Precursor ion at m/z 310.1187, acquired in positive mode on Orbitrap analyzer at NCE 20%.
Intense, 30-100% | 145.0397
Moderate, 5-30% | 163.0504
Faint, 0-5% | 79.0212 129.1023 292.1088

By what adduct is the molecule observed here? [M+H]+. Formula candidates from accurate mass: C17H15N3O3 (+0.3 ppm), C12H18F3N3OS (-2.7 ppm), C12H15F4N3O2 (+4.5 ppm), C12H24ClN3S2 (+4.5 ppm); 20 CHNOPSFCl formulas within 5 ppm. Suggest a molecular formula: C17H15N3O3. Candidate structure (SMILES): O=C(NCC(C(=O)O)c1ccccc1)c1cnn2ccccc12.
